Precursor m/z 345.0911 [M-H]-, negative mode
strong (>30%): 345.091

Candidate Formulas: C20H15ClN4 (-0.4 ppm), C13H21ClF2O6 (-3.2 ppm), C17H16ClFN4O (-3.7 ppm), C21H10N6 (+4.9 ppm); 48 CHNOPSFCl formulas within 5 ppm
Formula: C20H15ClN4
Instrument: Orbitrap ID-X
Collision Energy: 20% (normalized)
